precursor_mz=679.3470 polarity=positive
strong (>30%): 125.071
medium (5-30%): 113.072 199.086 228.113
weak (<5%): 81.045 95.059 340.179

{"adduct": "[2M+H]+", "formula": "C18H21N5O2", "precursor_ion": "C36H43N10O4+", "fragments": "228.113 C13H14N3O+, 199.086 C12H11N2O+, 125.071 C6H9N2O+, 113.072 C5H9N2O+, 81.045 C4H5N2+", "name": "4-(3,5-dimethyl-1H-pyrazol-1-yl)-N-{[1-(2-hydroxyethyl)-1H-pyrazol-4-yl]methyl}benzamide", "smiles": "Cc1cc(C)n(-c2ccc(C(=O)NCc3cnn(CCO)c3)cc2)n1", "instrument": "Bruker timsTOF Pro 2", "collision_energy": "60 eV", "ccs": "246.7"}
